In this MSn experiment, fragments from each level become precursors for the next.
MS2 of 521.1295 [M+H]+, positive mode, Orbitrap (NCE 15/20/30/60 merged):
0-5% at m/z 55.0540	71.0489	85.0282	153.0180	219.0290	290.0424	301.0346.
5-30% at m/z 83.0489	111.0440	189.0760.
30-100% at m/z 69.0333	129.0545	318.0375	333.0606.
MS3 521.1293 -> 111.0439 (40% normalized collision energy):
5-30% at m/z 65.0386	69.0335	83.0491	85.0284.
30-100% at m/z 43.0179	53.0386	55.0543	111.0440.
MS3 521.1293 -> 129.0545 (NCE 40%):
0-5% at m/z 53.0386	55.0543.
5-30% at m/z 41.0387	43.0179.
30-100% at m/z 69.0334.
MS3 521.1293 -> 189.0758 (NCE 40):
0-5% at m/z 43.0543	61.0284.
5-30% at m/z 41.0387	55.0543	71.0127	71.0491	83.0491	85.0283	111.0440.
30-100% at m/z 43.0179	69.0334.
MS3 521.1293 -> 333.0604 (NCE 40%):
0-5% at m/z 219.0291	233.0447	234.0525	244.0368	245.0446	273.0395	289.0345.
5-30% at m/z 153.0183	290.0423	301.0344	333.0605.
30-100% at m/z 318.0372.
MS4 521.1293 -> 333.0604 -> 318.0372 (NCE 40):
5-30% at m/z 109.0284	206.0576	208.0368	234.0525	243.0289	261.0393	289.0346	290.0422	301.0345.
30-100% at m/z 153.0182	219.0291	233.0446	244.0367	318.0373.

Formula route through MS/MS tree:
C24H25O13+ -(C18H18O11)-> C6H7O2+
C24H25O13+ -(C18H16O10)-> C6H9O3+
C24H25O13+ -(C16H12O8)-> C8H13O5+
C24H25O13+ -(C8H12O5)-> C16H13O8+ -(CH3)-> C15H10O8+
- Molecular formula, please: C24H24O13
- State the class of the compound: Phenylpropanoids and polyketides > Flavonoids > Flavonoid glycosides
- Predicted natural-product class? Shikimates and Phenylpropanoids / Flavonoids
- Putative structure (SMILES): CC1OC(Oc2c(-c3cc(O)c(OC)c(O)c3)oc3cc(O)cc(O)c3c2=O)C(O)C(O)C1OC(C)=O
- Taxa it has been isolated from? Syzygium cumini
